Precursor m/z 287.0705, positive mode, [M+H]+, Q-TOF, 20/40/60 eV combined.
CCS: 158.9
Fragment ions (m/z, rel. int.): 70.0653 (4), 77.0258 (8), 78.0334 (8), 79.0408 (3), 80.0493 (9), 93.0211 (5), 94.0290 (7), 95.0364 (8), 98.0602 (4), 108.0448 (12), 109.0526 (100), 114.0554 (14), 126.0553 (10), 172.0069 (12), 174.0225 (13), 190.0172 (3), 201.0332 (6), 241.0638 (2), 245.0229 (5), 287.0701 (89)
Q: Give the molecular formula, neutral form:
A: C11H14N2O5S
Q: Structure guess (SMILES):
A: C=CCN(CC(=O)O)S(=O)(=O)c1ccc(OC)nc1
